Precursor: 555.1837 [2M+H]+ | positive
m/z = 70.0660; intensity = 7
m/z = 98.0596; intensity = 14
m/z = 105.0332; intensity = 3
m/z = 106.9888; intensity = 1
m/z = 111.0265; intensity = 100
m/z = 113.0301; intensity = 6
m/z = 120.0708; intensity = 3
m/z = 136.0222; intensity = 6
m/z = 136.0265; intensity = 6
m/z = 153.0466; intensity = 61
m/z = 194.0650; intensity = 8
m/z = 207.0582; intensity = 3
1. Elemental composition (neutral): C13H15N3O2S
2. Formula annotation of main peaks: 153.0466 C7H9N2S+; 111.0265 C6H7S+; 98.0596 C5H8NO+; 70.0660 C4H8N+
3. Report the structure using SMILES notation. n1c(Cc2ccc(C)s2)noc1C1CCC(=O)NC1
4. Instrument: Bruker timsTOF Pro 2
5. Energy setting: 60 eV
6. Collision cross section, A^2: 215.4
